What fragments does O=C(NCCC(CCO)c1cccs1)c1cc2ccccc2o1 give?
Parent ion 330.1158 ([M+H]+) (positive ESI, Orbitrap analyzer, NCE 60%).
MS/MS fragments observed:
# strong, > 30 %
145.0281 [C9H5O2+]
# medium, 5–30 %
58.9947 / 89.0382 [C7H5+] / 97.0103 [C5H5S+] / 117.0696 / 123.0260 [C7H7S+] / 149.0231 / 151.0574 [C9H11S+]
